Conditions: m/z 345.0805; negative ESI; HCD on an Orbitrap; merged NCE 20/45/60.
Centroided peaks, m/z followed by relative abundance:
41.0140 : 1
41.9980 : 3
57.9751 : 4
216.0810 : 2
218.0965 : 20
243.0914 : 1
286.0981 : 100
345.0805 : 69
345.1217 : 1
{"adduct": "[M-H]-", "formula": "C19H14N4OS", "smiles": "Cc1ccccc1-c1cc(C(=O)Nc2nncs2)c2ccccc2n1"}
